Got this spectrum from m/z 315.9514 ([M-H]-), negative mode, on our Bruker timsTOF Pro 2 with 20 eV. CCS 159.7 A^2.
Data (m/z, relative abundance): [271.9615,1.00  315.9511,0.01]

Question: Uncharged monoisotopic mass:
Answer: 316.9583
Question: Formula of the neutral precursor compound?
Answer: C11H8ClNO4S2
Question: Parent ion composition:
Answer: C11H7ClNO4S2-
Question: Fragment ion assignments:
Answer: 271.9615 C10H7ClNO2S2-
Question: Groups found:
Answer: carboxylic acid; aniline nitrogen; sulfonamide; benzene ring; thiophene; aryl chloride
Question: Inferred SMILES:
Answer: O=C(O)c1c(Cl)cccc1NS(=O)(=O)c1ccsc1
Question: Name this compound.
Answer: 2-chloro-6-(thiophene-3-sulfonamido)benzoic acid
